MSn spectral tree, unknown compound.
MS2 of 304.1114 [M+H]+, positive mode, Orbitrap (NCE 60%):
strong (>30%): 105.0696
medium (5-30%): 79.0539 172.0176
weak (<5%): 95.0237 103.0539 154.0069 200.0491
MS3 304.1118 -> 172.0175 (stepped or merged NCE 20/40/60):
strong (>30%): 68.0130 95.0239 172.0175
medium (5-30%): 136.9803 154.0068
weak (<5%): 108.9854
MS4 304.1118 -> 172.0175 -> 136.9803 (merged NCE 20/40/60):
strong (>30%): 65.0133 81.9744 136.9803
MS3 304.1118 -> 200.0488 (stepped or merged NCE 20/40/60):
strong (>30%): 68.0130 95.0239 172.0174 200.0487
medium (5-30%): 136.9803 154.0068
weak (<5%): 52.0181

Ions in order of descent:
C15H18N3O2S+ -(C10H12)-> C5H6N3O2S+ -(H5NO)-> C5HN2OS+
C15H18N3O2S+ -(C8H8)-> C7H10N3O2S+
Question: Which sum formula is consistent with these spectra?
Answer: C15H17N3O2S
Question: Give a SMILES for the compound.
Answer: CCOC(=O)c1cnc(SCc2ccc(C)cc2)nc1N
